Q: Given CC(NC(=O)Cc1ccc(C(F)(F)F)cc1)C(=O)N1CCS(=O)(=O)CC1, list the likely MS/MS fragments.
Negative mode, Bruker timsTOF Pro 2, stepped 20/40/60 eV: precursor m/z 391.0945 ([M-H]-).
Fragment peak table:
63.963 4 O2S-
78.986 4 CH3O2S-
90.986 20 C2H3O2S-
97.042 2
113.036 74 C4H5N2O2-
113.072 30 C5H9N2O-
139.051 27 C6H7N2O2-
159.043 56 C8H6F3-
185.022 20 C9H4F3O-
205.066 5
231.045 6 C8H11N2O4S-
256.059 6 C12H9F3NO2-
273.086 100 C12H12F3N2O2-
277.052 5
299.101 63 C14H14F3N2O2-
391.095 43 C16H18F3N2O4S-
CCS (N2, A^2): 190.6
